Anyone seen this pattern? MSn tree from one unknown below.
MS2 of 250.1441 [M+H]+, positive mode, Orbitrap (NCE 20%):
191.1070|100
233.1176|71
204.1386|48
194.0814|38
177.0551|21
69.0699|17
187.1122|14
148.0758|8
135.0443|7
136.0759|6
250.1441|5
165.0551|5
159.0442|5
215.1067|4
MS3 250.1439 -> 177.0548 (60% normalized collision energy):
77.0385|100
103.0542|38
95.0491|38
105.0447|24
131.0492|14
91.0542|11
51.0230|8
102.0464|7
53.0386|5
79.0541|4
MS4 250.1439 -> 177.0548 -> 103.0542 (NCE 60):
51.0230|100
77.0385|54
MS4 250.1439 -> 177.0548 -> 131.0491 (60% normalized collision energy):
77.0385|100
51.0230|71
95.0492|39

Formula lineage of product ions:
C14H20NO3+ -(C4H11N)-> C10H9O3+ -(C2H2O3)-> C8H7+
C14H20NO3+ -(C4H11N)-> C10H9O3+ -(CH2O2)-> C9H7O+
Chemical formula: C14H19NO3. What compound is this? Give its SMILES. CC(C)=CCc1cc(CC(N)C(=O)O)ccc1O. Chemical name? 3-dimethylallyl-l-tyrosine.
